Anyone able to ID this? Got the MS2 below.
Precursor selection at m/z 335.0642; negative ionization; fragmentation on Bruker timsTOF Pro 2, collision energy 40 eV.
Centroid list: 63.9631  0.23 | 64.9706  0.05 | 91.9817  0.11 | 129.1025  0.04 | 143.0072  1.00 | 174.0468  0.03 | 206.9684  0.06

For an [M-H]- ion, the uncharged species has mass 335.0642 + 1.0073 = 336.0715 Da.
Elemental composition C13H18ClFN2O3S (+1.2 ppm, RDBE 5), picked from 110 formulas within 10 ppm.
Fragment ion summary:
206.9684 C7H5ClFO2S-, loss of C6H12N2O
143.0072 C7H5ClF-, loss of C6H12N2O3S
91.9817 CH2NO2S-, loss of C12H15ClFNO
64.9706 HO2S-, loss of C13H16ClFN2O
63.9631 O2S-, loss of C13H17ClFN2O
Fragment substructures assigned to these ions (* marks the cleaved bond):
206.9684 *S(=O)(=O)Cc1ccc(F)c(Cl)c1
143.0072 *Cc1ccc(F)c(Cl)c1
ID: CC(C)(C)NC(=O)CNS(=O)(=O)Cc1ccc(F)c(Cl)c1  FORMULA: C13H18ClFN2O3S
